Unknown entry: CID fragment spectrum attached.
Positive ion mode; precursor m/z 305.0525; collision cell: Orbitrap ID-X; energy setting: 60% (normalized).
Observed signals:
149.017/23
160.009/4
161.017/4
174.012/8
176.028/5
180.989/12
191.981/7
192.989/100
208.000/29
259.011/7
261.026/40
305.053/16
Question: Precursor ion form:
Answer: [M+H]+
Question: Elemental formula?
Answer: C13H12N4OS2
Question: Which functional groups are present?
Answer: aniline nitrogen, benzene ring, morpholine, thiazole
Question: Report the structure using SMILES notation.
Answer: c1cc2nsnc2cc1-c1csc(N2CCOCC2)n1
